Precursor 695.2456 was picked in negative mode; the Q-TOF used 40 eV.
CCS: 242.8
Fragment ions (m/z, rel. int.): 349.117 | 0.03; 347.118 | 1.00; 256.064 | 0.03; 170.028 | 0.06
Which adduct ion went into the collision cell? [2M-H]-
Calc. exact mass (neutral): 348.1256
What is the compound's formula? C16H20N4O3S
Ring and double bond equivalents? 9
Structure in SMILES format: CN1C(=O)CC(NS(=O)(=O)Cc2ccccc2)C1c1ccnn1C
